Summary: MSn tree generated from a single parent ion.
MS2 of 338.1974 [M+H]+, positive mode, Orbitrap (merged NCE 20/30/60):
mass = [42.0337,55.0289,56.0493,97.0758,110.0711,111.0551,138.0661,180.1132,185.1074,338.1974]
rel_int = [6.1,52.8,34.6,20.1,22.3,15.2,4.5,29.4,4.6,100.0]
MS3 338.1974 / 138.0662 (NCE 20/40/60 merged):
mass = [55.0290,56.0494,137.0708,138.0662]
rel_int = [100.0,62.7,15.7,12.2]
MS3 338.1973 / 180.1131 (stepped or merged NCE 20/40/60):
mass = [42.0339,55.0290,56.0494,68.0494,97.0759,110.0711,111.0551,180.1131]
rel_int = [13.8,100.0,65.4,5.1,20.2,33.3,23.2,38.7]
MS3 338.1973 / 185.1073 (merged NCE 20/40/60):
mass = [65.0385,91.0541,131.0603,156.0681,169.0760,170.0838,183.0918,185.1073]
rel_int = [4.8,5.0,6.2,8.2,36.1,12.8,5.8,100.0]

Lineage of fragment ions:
C19H24N5O+, minus C13H16N2 gives C6H8N3O+
C19H24N5O+, minus C10H10N2 gives C9H14N3O+
C19H24N5O+, minus C7H11N3O gives C12H13N2+
Give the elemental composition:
C19H23N5O
Please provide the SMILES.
CC(C)c1noc(CN2CC(n3c(C4CC4)nc4ccccc43)C2)n1
